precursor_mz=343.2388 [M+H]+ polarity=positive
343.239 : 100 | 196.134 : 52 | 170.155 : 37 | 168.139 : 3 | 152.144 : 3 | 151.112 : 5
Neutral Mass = 342.2307
Formula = C21H30N2O2
Precursor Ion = C21H31N2O2+
Fragments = 196.134 C11H18NO2+, 170.155 C10H20NO+, 151.112 C10H15O+
Smiles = O=C(NCC1CCc2ccccc21)N1CCCC(C2CCCCO2)C1
Instrument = Bruker timsTOF Pro 2
Collision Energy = 20 eV
Ccs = 180.1
